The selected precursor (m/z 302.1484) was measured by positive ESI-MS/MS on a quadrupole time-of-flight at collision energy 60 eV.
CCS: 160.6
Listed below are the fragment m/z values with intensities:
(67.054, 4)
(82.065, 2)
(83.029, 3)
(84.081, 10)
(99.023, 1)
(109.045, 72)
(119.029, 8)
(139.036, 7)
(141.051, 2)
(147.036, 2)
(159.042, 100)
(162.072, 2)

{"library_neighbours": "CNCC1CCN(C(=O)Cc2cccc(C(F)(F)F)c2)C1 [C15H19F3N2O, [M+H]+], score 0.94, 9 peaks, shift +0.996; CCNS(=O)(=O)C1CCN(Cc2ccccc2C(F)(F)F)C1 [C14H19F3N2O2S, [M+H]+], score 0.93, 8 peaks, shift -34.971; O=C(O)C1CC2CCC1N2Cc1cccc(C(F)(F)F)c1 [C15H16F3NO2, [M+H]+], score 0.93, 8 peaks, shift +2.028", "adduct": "[M+H]+", "formula": "C14H18F3N3O", "precursor_ion": "C14H19F3N3O+", "fragments": "159.042 C8H6F3+, 119.029 C8H4F+, 109.045 C7H6F+, 84.081 C5H10N+, 67.054 C5H7+", "smiles": "NC(=O)N1CCC(NCc2ccccc2C(F)(F)F)CC1"}
